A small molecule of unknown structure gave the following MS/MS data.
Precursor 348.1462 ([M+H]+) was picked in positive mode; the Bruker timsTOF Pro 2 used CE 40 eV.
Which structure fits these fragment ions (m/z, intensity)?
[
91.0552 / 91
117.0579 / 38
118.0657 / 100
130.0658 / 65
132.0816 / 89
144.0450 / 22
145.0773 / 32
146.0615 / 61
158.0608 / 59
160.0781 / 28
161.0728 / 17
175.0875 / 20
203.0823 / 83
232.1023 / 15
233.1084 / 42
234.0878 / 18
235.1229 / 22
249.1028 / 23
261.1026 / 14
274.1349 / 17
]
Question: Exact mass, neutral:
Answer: 347.1382
Question: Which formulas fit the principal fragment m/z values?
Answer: 146.0615 C9H8NO+, 132.0816 C9H10N+, 130.0658 C9H8N+, 118.0657 C8H8N+, 91.0552 C7H7+
Question: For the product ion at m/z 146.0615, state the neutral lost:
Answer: C10H10N4O
Question: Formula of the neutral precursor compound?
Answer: C19H17N5O2
Question: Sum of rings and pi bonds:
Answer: 14
Question: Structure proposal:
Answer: c1ccc2c(c1)C(=O)NCCN2C(=O)c1cn(-c2cccc(C)c2)nn1
